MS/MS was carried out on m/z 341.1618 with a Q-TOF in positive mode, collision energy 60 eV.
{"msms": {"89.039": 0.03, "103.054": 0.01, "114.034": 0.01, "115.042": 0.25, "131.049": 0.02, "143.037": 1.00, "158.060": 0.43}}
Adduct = [M+H]+
Formula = C18H20N4O3
Fragments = 158.060 C10H8NO+; 115.042 C8H5N+
Smiles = COc1nc(C(=O)N2CCC3C(C2)NC(=O)N3C)cc2ccccc12
